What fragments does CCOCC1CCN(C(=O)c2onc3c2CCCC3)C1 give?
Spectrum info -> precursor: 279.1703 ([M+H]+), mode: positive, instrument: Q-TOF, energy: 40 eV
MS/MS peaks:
- intense: 80.013 [C4H2NO+],150.056 [C8H8NO2+]
- moderate: 67.054 [C5H7+],84.081 [C5H10N+],94.066 [C6H8N+],122.061 [C7H8NO+]
- faint: 77.039,81.033 [C5H5O+],82.065 [C5H8N+],130.123 [C7H16NO+],179.082 [C9H11N2O2+]
CCS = 165.2
